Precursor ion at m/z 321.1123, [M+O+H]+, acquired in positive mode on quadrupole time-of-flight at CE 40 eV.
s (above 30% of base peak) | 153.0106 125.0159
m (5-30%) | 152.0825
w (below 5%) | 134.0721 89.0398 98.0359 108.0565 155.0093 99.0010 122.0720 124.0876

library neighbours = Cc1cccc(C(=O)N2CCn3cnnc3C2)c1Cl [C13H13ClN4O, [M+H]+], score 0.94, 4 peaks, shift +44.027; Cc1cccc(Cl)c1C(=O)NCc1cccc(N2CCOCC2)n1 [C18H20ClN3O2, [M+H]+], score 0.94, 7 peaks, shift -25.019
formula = C15H17ClN4O
fragments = 153.0106 C8H6ClO+; 152.0825 C7H10N3O+; 134.0721 C7H8N3+; 125.0159 C7H6Cl+
smiles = Cn1ncc2c1CCNC2C(=O)NCc1ccc(Cl)cc1
